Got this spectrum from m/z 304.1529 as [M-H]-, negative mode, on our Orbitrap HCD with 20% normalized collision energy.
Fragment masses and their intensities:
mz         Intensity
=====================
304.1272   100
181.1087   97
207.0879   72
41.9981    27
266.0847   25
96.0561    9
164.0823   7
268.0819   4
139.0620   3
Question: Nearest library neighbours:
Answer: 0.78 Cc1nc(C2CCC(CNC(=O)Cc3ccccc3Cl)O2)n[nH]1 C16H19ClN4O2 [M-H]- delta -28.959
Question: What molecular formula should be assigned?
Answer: C13H19N7O2
Question: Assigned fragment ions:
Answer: 207.0879 C9H11N4O2-, 181.1087 C8H13N4O-, 41.9981 CNO-
Question: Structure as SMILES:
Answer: COCc1nc2n(n1)CC(NC(=O)Nc1cnn(C)c1)CC2
